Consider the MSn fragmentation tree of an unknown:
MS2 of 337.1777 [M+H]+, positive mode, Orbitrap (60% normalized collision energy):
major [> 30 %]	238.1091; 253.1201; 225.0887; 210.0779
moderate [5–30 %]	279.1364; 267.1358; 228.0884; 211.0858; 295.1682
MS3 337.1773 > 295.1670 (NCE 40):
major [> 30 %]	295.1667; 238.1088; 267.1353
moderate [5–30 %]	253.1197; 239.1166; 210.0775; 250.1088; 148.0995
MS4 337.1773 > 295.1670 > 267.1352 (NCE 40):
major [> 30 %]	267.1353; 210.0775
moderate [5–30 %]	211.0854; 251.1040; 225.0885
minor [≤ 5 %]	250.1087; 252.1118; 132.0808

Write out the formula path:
C18H21N6O+ -(C2H2O)-> C16H19N6+ -(C2H4)-> C14H15N6+
formula	C18H20N6O
smiles	c1cc(Nc2ncnc3c2ncn3CC)ccc1N(C(C)=O)C1CC1
